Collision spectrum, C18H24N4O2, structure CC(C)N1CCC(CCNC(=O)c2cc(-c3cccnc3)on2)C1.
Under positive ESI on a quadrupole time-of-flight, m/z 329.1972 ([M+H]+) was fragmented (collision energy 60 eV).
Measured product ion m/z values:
78.034 40 C5H4N+
79.041 11 C5H5N+
79.055 20 C6H7+
96.082 17 C6H10N+
98.097 99 C6H12N+
102.034 12
106.029 74
117.044 11 C7H5N2+
129.043 13 C8H5N2+
141.103 11 C7H13N2O+
147.055 48 C8H7N2O+
173.034 100 C9H5N2O2+
CCS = 188.2
